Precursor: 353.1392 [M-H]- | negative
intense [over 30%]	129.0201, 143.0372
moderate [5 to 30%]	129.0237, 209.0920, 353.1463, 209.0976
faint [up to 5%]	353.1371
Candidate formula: C16H23ClN4O3
IHD? 7
Deduced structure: O=C(Cn1nc(C)c(Cl)c1C)NC1CCN(C2CCOCC2)C1=O
Assigned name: 2-(4-chloro-3,5-dimethyl-1H-pyrazol-1-yl)-N-[1-(oxan-4-yl)-2-oxopyrrolidin-3-yl]acetamide
Instrument: Bruker timsTOF Pro 2
Which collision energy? 40 eV
CCS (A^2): 185.8
